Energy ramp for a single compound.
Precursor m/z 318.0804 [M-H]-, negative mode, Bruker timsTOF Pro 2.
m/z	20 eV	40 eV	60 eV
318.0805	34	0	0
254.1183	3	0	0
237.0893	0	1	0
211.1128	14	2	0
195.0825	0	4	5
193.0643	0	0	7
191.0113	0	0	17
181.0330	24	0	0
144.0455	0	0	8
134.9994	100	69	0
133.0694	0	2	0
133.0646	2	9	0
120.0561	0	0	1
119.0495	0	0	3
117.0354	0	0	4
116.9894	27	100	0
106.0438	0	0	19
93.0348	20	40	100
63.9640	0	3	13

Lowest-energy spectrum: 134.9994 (C3H5NO3S-) on top. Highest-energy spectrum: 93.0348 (C6H5O-) on top.
Annotated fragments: 181.0330 C9H9O2S-; 134.9994 C3H5NO3S-; 116.9894 C3H3NO2S-; 93.0348 C6H5O-. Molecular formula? C16H17NO4S. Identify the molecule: 2-[(2-phenoxyphenyl)methanesulfonyl]propanamide. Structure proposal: CC(C(N)=O)S(=O)(=O)Cc1ccccc1Oc1ccccc1.
